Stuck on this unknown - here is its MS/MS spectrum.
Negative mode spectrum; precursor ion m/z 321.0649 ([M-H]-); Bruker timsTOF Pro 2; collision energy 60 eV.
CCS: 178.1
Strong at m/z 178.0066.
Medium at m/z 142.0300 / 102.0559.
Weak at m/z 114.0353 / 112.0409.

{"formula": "C15H15ClN2O4", "smiles": "CCC(NC(=O)COc1ccc(Cl)c2cccnc12)C(=O)O"}
